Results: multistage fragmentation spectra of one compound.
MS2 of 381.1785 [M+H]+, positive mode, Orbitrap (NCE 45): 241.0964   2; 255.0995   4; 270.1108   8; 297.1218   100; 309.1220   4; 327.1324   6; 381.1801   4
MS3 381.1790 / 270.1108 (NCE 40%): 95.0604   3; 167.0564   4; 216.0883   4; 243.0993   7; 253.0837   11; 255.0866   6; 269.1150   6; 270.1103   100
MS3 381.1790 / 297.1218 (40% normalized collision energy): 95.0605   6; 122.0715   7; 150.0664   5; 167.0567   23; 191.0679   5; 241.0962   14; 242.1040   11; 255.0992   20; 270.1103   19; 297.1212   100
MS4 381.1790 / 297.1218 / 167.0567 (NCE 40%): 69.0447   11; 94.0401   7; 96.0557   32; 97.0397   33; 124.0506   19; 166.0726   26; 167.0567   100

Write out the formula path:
C18H21N8O2+, minus C5H8O gives C13H13N8O+
Assigned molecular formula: C18H20N8O2. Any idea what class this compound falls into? Organoheterocyclic compounds > Imidazopyrimidines > Purines and purine derivatives. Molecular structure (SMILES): Cc1cc2ncnn2cc1Nc1ncc2c(n1)n(C1CCOCC1)c(=O)n2C.
